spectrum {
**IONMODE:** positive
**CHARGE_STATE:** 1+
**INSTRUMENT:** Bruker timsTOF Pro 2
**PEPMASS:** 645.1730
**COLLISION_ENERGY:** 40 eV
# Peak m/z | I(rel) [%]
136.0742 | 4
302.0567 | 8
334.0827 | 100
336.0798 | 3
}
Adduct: [2M+Na]+
Formula: C15H18ClNO4
Fragments: 136.0742 C6H11NNaO+
Smiles: COCC1(C(=O)O)CCCN1C(=O)c1cccc(Cl)c1C
